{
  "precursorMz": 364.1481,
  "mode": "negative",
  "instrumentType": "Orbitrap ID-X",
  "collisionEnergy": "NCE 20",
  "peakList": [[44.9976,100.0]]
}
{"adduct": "[M+HCOO]-", "formula": "C17H19F2N3O", "smiles": "c12ccccc1ncn2C1CN(C(=O)C2CCC(F)(F)CC2)C1"}
